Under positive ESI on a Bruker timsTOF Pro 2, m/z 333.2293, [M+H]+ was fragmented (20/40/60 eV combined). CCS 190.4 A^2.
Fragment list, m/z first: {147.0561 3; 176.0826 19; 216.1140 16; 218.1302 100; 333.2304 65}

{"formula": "C18H28N4O2", "groups": "aniline nitrogen; urea; pyridine; morpholine; pyrrolidine", "smiles": "Cc1cc(CNC(=O)N2CC(C)OCC2C)cc(N2CCCC2)n1"}
